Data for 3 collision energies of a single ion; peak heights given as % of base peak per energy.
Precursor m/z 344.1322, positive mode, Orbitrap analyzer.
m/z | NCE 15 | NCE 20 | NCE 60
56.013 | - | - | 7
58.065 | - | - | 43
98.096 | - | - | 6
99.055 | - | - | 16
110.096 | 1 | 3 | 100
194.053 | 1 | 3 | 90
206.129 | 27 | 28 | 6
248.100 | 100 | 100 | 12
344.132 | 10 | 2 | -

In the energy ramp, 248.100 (C10H13F3N3O+) starts as the base peak and 110.096 (C7H12N+) ends as it.
- Precursor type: [M+H]+
- Interpreted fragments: 248.100 C10H13F3N3O+; 206.129 C11H16N3O+; 194.053 C6H7F3N3O+; 110.096 C7H12N+; 58.065 C3H8N+
- Which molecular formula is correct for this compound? C14H16F3N5O2
- What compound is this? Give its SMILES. FC(F)(F)c1nnc(CN2CCCC(COc3ncccn3)C2)o1
